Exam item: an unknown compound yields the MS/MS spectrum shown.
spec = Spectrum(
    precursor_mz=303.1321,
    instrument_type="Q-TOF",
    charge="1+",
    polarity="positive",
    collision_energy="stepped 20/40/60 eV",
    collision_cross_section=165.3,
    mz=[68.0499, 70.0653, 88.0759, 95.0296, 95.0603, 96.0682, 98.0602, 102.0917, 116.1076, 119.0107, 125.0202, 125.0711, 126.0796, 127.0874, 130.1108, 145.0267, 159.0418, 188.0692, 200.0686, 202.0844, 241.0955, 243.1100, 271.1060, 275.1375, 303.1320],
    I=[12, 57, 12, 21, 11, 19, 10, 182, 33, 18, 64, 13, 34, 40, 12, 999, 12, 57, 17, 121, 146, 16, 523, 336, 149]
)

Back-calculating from [M+H]+, 303.1321 - 1.0073 yields a neutral mass of 302.1248 Da.
My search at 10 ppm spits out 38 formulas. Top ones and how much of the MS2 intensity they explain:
C9H23N2O7P +1.8 ppm, 94%
C14H17F3N2O2 +2.0 ppm, 100%
C12H14N8O2 +2.8 ppm, 99%
C8H19FN4O7 +3.5 ppm, 94%
Checked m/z 95.0296 again - fits C6H4F+ under C14H17F3N2O2, nothing fits under C12H14N8O2.
Scoring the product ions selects C14H17F3N2O2 (mass error +2.0 ppm, RDBE 6).
MS2 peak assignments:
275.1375 C13H18F3N2O+, loss of carbon monoxide (CO)
271.1060 C13H14F3N2O+, loss of methanol (CH4O)
241.0955 C12H12F3N2+, loss of C2H6O2
202.0844 C10H11F3N+, loss of C4H7NO2
145.0267 C7H4F3+, loss of C7H14N2O2
125.0202 C7H3F2+, loss of C7H15FN2O2
102.0917 C5H12NO+, loss of C9H6F3NO
Explained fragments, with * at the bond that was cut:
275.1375 *CN(CCN(*)CCOC)Cc1cc(F)c(F)cc1F
271.1060 *CCN1CCN(Cc2cc(F)c(F)cc2F)CC1=O
202.0844 *CCN(C*)Cc1cc(F)c(F)cc1F
145.0267 *Cc1cc(F)c(F)cc1F
Which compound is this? 1-(2-methoxyethyl)-4-[(2,4,5-trifluorophenyl)methyl]piperazin-2-one, C14H17F3N2O2, SMILES COCCN1CCN(Cc2cc(F)c(F)cc2F)CC1=O.
